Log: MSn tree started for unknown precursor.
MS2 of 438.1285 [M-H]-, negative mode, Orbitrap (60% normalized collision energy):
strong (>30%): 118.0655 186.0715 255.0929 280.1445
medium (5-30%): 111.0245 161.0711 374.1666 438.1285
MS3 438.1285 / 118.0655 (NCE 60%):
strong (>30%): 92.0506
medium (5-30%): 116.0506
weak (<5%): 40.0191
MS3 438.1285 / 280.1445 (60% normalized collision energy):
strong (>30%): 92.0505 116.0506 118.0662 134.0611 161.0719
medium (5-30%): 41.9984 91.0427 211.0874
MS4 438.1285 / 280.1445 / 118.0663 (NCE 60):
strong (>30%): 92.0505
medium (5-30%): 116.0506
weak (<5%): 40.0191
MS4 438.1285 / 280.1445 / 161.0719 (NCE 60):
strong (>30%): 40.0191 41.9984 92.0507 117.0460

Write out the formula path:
C23H21FN3O3S-, minus C15H13FN2O3S gives C8H8N-
C23H21FN3O3S-, minus C6H3FO2S gives C17H18N3O-, minus C9H10N2O gives C8H8N-
C23H21FN3O3S-, minus C6H3FO2S gives C17H18N3O-, minus C8H9N gives C9H9N2O-
- From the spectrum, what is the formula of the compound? C23H22FN3O3S
- Write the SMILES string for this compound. O=C(c1cccc(NS(=O)(=O)c2cccc(F)c2)c1)N1CCN(c2ccccc2)CC1
